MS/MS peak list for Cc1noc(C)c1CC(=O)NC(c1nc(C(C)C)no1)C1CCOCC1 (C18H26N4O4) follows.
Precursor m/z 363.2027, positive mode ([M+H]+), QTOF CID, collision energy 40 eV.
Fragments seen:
67.0544,9 = C5H7+|68.0497,40 = C4H6N+|79.0542,9 = C6H7+|82.0654,6 = C5H8N+|84.0810,9 = C5H10N+|96.0806,9 = C6H10N+|
97.0650,87 = C6H9O+|109.0766,6 = C6H9N2+|110.0603,100 = C6H8NO+|114.0915,67 = C6H12NO+|138.0553,8 = C7H8NO2+|155.0816,7 = C7H11N2O2+
Ion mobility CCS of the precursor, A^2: 186.7
